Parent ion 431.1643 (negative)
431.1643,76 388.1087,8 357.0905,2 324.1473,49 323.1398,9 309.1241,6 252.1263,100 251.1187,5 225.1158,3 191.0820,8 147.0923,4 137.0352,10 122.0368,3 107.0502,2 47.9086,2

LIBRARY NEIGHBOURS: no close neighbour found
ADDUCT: [M-H]-
FORMULA: C22H28N2O5S
FRAGMENTS: 388.1087 C19H20N2O5S-, 191.0820 C10H11N2O2-, 147.0923 C9H11N2-
SMILES: c1cc(OCCC)c(C)cc1S(=O)(=O)Nc1ccc2c(c1)N(C(=O)COC)CCC2
INSTRUMENT: Orbitrap ID-X
COLLISION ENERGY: NCE 20/45/60 merged
